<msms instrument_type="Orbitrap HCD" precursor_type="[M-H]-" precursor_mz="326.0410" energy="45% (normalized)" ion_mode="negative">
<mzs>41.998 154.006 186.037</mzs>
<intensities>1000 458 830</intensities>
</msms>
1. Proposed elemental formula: C18H14ClNOS
2. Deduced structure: O=C(NCc1ccccc1-c1ccsc1)c1cccc(Cl)c1
